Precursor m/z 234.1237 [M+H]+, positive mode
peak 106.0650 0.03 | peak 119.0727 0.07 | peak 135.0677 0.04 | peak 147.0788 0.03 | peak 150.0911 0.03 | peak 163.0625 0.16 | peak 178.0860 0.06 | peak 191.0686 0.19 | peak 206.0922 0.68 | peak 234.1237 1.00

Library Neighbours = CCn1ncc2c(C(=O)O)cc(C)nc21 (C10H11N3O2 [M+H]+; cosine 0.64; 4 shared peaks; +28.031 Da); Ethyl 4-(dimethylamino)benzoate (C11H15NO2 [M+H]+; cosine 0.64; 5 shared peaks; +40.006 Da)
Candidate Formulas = C12H15N3O2 (0.0 ppm), C7H16ClN7 (+3.7 ppm), C9H16FN3O3 (-4.9 ppm)
Formula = C12H15N3O2
Fragments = 206.0922 C10H12N3O2+; 191.0686 C9H9N3O2+; 147.0788 C8H9N3+
Groups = carboxylic acid; pyridine; pyrazole
Smiles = CCc1cc(C(=O)O)c2c(C)nn(CC)c2n1
Instrument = Orbitrap ID-X
Collision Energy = stepped or merged NCE 20/45/60
